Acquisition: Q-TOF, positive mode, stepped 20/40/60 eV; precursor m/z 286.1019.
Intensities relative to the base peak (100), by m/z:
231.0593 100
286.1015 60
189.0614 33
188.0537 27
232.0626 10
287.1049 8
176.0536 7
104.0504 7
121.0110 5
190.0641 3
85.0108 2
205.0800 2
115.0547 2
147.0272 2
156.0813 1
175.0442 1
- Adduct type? [M+H]+
- Monoisotopic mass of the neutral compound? 285.0936
- Which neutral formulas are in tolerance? C9H14F3N3O4 (+3.4 ppm), C15H15N3OS (+3.6 ppm), C11H15N3O6 (-5.1 ppm); 30 CHNOPSFCl formulas within 10 ppm
- Neutral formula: C15H15N3OS
- Any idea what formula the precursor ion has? C15H16N3OS+
- What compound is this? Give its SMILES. C#CCNC(=O)NCc1sc(-c2ccccc2)nc1C
